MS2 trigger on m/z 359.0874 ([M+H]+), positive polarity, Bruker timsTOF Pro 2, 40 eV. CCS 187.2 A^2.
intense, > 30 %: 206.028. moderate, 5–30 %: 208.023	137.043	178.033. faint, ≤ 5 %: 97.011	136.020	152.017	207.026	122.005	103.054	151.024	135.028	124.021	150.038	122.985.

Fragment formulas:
208.023 C13H6NS+; 206.028 C10H8NO2S+; 178.033 C9H8NOS+; 137.043 C8H9S+; 136.020 C7H6NS+; 97.011 C5H5S+
The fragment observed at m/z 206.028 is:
C10H8NO2S+
Determine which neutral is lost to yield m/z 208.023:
C5H13NO2S
So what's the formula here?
C18H18N2O2S2
rdbe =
11
Please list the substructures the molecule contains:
amide; lactam; thioether; benzene ring; pyrrolidine; thiophene
Write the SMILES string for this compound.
O=C1CCSc2ccc(C(=O)N3CCCC3c3cccs3)cc2N1
